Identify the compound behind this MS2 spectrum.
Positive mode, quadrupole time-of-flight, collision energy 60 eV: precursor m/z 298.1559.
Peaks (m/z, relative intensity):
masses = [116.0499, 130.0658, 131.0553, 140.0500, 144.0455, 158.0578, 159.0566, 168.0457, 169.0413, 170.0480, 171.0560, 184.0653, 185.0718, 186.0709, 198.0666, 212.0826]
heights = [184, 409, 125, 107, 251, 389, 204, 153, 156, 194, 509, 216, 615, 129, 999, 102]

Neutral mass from [M+H]+: 298.1559 - 1.0073 = 297.1486 Da.
Of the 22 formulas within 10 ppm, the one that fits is C17H19N3O2 (+3.0 ppm, RDBE 10).
What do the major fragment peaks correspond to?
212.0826 C12H10N3O+, loss of C5H10O
198.0666 C11H8N3O+, loss of C6H12O
171.0560 C10H7N2O+, loss of C7H13NO
170.0480 C10H6N2O+, loss of C7H14NO
169.0413 C10H5N2O+, loss of C7H15NO
Cleavage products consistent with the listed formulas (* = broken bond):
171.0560 *c1ncnc2c1oc1ccccc12
170.0480 *c1ncnc2c1oc1ccccc12
169.0413 *c1ncnc2c1oc1ccccc12
Identification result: 6-[2-(propan-2-yl)morpholin-4-yl]-8-oxa-3,5-diazatricyclo[7.4.0.0,2,7]trideca-1(9),2(7),3,5,10,12-hexaene (C17H19N3O2) with SMILES CC(C)C1CN(c2ncnc3c2oc2ccccc23)CCO1.
